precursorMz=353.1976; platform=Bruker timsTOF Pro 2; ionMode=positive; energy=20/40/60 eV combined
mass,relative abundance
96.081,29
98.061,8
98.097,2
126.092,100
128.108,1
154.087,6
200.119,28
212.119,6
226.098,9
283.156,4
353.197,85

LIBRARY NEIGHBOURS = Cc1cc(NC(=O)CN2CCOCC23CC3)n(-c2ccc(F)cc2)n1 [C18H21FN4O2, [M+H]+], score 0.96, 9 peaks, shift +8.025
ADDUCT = [M+H]+
FORMULA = C20H24N4O2
PRECURSOR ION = C20H25N4O2+
FRAGMENTS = 283.156 C16H19N4O+, 226.098 C13H12N3O+, 212.119 C13H14N3+, 200.119 C12H14N3+, 154.087 C8H12NO2+, 126.092 C7H12NO+, 98.061 C5H8NO+, 96.081 C6H10N+
GROUPS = amide; tertiary amine; benzene ring; morpholine; pyrazole
SMILES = O=C(CN1CCOCC12CC2)Nc1cc(C2CC2)nn1-c1ccccc1
NAME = N-(3-cyclopropyl-1-phenyl-1H-pyrazol-5-yl)-2-{7-oxa-4-azaspiro[2.5]octan-4-yl}acetamide
